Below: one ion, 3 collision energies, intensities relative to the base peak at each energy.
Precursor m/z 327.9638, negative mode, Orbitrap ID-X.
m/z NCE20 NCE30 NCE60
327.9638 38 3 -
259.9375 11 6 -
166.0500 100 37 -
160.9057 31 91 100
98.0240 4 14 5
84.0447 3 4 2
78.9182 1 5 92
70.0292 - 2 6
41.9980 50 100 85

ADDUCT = [M-H]-
FRAGMENTS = 259.9375 C8H7BrNO2S-, 166.0500 C8H8NO3-, 98.0240 C4H4NO2-, 78.9182 Br-, 41.9980 CNO-
FORMULA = C12H12BrNO3S
SMILES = CC(O)(CNC(=O)c1cc(Br)cs1)c1ccco1
